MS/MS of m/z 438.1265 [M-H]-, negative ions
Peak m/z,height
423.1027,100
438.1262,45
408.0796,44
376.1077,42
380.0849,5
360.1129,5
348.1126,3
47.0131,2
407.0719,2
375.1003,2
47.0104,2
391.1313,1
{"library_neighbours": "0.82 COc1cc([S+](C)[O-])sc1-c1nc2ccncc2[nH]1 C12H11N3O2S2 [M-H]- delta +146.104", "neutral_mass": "439.1354", "formula": "C26H21N3O2S", "smiles": "COc1ccc2cc(-c3nc(-c4ccc([S+](C)[O-])cc4)[nH]c3-c3ccncc3)ccc2c1", "instrument": "Orbitrap ID-X", "collision_energy": "NCE 20/30/60 merged"}
